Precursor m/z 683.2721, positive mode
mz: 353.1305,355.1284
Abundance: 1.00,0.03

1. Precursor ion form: [2M+Na]+
2. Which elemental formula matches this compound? C18H22N2O2S
3. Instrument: Bruker timsTOF Pro 2
4. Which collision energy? 40 eV
5. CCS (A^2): 248.7
